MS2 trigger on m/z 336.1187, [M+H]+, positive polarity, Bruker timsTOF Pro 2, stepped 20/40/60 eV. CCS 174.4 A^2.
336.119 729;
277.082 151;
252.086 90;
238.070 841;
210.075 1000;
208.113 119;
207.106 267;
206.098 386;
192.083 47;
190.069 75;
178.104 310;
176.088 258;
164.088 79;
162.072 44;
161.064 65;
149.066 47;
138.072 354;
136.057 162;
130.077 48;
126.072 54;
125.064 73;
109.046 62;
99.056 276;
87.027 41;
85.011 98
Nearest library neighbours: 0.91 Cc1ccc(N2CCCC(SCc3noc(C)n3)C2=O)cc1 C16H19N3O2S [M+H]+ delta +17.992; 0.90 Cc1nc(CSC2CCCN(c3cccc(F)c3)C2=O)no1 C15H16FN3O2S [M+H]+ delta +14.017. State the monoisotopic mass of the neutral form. 335.1104. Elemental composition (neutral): C16H18FN3O2S. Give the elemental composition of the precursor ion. C16H19FN3O2S+. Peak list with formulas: 238.070 C12H13FNOS+, 210.075 C11H13FNS+, 207.106 C12H14FNO+, 206.098 C12H13FNO+, 178.104 C11H13FN+, 176.088 C11H11FN+, 138.072 C8H9FN+, 99.056 C4H7N2O+. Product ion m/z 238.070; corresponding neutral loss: C4H6N2O. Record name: 1-(2-fluoro-5-methylphenyl)-3-{[(5-methyl-1,2,4-oxadiazol-3-yl)methyl]sulfanyl}piperidin-2-one. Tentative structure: Cc1ccc(F)c(N2CCCC(SCc3noc(C)n3)C2=O)c1.
